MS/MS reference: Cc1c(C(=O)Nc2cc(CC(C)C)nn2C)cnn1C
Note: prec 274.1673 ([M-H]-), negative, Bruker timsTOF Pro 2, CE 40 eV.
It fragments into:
95.062 100 C5H7N2-
152.120 36 C8H14N3-
231.112 30 C11H13N5O-
216.089 25 C10H10N5O-
274.168 20 C14H20N5O-
137.096 19
80.038 13 C4H4N2-
173.060 6
93.047 4 C5H5N2-
188.082 4
176.119 3
178.097 3 C9H12N3O-
150.105 3 C8H12N3-
258.136 2 C13H16N5O-
135.044 2 C6H5N3O-
Collision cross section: 176.6
